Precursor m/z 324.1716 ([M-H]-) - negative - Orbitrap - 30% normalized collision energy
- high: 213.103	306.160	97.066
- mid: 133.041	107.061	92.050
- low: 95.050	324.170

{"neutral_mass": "325.1790", "formula": "C19H23N3O2", "class": "Benzene and substituted derivatives / Anilides", "groups": "amide; aniline nitrogen; benzene ring", "smiles": "Nc1ccccc1NC(=O)CCCCCC(=O)Nc1ccccc1"}
